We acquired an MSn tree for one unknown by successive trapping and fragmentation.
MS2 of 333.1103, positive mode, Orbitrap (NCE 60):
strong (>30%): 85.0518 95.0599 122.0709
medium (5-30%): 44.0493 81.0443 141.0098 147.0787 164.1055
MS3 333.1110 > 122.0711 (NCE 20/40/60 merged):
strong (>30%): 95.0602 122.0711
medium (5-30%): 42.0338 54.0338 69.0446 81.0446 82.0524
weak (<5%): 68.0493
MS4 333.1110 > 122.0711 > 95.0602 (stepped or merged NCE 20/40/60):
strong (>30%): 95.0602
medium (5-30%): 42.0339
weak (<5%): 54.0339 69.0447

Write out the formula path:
C16H18ClN4O2+ -(C10H10ClNO2)-> C6H8N3+ -(CHN)-> C5H7N2+
ADDUCT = [M+H]+
FORMULA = C16H17ClN4O2
SMILES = Cc1cc2n(CCNC(=O)COc3ccc(Cl)cc3)ccn2n1
